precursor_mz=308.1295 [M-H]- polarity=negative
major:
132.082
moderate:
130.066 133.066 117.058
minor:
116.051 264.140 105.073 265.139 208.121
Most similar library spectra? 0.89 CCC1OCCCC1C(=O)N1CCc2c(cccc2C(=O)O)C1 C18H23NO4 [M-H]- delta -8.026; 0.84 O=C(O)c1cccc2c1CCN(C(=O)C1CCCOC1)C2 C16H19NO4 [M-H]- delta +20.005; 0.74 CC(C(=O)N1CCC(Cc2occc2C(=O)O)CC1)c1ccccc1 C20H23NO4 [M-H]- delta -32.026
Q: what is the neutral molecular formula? C19H19NO3
Deduce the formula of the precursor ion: C19H18NO3-
For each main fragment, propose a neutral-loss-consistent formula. 133.066 C9H9O-; 132.082 C9H10N-; 130.066 C9H8N-
Tentative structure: CC(C(=O)N1CCc2c(cccc2C(=O)O)C1)c1ccccc1
Which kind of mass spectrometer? Bruker timsTOF Pro 2
Energy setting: 40 eV
CCS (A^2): 193.0
